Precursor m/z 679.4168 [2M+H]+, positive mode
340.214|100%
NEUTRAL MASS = 339.2059
FORMULA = C19H25N5O
FRAGMENTS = 340.214 C19H26N5O+
INSTRUMENT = Bruker timsTOF Pro 2
COLLISION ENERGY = 20/40/60 eV combined
CCS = 242.3
